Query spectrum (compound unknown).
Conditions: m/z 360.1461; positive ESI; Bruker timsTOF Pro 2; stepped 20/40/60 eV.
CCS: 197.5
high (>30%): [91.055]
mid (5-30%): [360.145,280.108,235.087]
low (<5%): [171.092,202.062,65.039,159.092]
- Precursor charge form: [M+H]+
- From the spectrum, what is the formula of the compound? C20H17N5O2
- Anyone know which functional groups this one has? amide, benzene ring, pyridine, imidazole
- Compound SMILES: c1nccn1Cc1ccc(CNC(=O)c2cc(-c3ccccn3)no2)cc1
